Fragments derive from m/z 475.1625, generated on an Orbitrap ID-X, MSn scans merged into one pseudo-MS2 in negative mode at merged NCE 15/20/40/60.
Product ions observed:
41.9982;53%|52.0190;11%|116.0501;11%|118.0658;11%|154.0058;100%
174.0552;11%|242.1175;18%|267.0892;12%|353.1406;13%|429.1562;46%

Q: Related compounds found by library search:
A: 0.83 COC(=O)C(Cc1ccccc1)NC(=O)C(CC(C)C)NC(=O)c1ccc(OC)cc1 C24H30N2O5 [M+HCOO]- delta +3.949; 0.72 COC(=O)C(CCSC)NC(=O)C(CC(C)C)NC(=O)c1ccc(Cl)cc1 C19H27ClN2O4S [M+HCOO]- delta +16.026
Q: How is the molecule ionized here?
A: [M+HCOO]-
Q: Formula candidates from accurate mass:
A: C11H21F3N10O5 (-1.3 ppm), C24H30O3S2 (+1.5 ppm), C15H28ClF5N2O4 (-3.4 ppm), C23H27ClN2O4 (-3.8 ppm); 97 CHNOPSFCl formulas within 5 ppm
Q: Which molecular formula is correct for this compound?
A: C23H27ClN2O4
Q: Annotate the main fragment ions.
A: 429.1562 C23H26ClN2O4-; 267.0892 C13H16ClN2O2-; 174.0552 C10H8NO2-; 154.0058 C7H5ClNO-; 118.0658 C8H8N-; 116.0501 C8H6N-; 52.0190 C3H2N-; 41.9982 CNO-
Q: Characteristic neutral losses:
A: CH2O2 (formic acid from the adduct) to 429.1562
Q: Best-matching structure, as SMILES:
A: c1cc(Cl)ccc1C(=O)NC(CC(C)C)C(=O)NC(Cc1ccccc1)C(=O)OC
